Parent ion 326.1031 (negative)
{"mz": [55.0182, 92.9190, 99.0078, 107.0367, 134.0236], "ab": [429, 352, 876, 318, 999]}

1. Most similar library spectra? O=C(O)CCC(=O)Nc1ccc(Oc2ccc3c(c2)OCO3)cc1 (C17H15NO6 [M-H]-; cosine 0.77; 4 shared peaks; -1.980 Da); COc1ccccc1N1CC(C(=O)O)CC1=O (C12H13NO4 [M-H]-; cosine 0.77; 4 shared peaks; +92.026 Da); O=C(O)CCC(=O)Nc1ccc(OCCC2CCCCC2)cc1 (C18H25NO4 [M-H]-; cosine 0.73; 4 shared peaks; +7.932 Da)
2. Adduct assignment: [M-H]-
3. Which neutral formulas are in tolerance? C18H17NO5 (-0.9 ppm), C13H18ClN5O3 (+1.7 ppm), C12H18N5O4P (+2.2 ppm), C8H19Cl2N9O (+4.3 ppm); 27 CHNOPSFCl formulas within 5 ppm
4. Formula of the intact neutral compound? C18H17NO5
5. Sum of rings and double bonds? 11
6. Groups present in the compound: carboxylic acid, lactam, methoxy, benzene ring
7. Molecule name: 1-[4-(2-methoxyphenoxy)phenyl]-5-oxopyrrolidine-3-carboxylic acid
8. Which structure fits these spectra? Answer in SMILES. COc1ccccc1Oc1ccc(N2CC(C(=O)O)CC2=O)cc1
9. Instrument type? Orbitrap ID-X
10. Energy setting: 60% (normalized)
